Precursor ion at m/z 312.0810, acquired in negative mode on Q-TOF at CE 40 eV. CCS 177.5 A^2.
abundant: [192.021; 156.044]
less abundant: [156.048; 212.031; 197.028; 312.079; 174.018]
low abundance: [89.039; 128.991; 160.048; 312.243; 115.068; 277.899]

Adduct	[M-H]-
Neutral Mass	313.0881
Fragments	192.021 C10H7ClNO-, 89.039 C7H5-
Formula	C15H17ClFNO3
Rdbe	7
Name	3-{[2-(2-chloro-6-fluorophenyl)cyclopropyl]formamido}-2,2-dimethylpropanoic acid
Smiles	O=C(NCC(C)(C)C(=O)O)C1CC1c1c(F)cccc1Cl
